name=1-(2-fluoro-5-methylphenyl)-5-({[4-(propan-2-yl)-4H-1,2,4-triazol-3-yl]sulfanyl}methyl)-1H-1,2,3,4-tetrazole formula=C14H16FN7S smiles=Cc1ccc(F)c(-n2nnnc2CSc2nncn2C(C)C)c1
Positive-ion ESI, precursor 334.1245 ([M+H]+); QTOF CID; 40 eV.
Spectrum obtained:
83.030   0.05
89.039   0.05 <C7H5+>
102.013   0.09 <C2H4N3S+>
109.045   0.24 <C7H6F+>
114.013   0.04 <C3H4N3S+>
116.050   0.16
135.049   0.04
136.056   0.23
143.060   0.03
144.059   0.03 <C5H10N3S+>
151.067   0.03
163.067   1.00
195.039   0.03
CCS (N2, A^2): 179.1
